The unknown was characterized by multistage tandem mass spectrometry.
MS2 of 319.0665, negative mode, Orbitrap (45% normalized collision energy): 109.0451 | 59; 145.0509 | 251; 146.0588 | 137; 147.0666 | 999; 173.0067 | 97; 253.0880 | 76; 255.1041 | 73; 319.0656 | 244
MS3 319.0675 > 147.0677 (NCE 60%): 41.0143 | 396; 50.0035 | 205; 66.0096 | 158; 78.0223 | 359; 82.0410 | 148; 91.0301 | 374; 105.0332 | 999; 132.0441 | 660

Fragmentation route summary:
C14H12FN4O2S- -(C7H5FO2S)-> C7H7N4-
- What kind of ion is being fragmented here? [M-H]-
- Which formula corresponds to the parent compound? C14H13FN4O2S
- What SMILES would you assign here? Cc1nc2c(NS(=O)(=O)c3ccc(F)c(C)c3)cccn2n1
- Compound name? 4-FLUORO-3-METHYL-N-{2-METHYL-[1,2,4]TRIAZOLO[1,5-A]PYRIDIN-8-YL}BENZENE-1-SULFONAMIDE
